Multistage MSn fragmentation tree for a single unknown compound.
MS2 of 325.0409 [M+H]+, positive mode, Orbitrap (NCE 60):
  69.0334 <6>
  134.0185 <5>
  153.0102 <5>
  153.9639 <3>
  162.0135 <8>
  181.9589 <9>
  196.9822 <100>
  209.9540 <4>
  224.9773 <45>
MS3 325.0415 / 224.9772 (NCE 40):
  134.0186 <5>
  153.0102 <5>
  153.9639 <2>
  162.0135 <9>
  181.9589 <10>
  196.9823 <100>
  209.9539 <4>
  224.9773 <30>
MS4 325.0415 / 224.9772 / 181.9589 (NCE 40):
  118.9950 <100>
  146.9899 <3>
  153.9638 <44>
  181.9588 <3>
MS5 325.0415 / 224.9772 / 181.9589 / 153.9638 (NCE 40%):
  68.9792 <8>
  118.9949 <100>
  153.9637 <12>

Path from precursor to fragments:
C14H14ClN2O3S+, minus C4H8N2O gives C10H6ClO2S+, minus C2H3O gives C8H3ClOS+, minus CO gives C7H3ClS+
Chemical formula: C14H13ClN2O3S. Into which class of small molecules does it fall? 1-benzothiophenes. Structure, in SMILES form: COc1ccc2c(Cl)c(C(=O)NNC(=O)C3CC3)sc2c1.
